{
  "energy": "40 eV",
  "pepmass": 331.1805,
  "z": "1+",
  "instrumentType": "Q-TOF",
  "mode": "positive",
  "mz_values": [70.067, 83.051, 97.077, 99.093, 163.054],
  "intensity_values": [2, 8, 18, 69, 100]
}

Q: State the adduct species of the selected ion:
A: [M+H]+
Q: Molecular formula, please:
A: C14H26N4O3S
Q: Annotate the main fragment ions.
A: 99.093 C5H11N2+; 97.077 C5H9N2+
Q: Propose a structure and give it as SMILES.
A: N1(S(=O)(=O)N2CCN(C)CC2)CCN(C(=O)C2CC2C)CC1
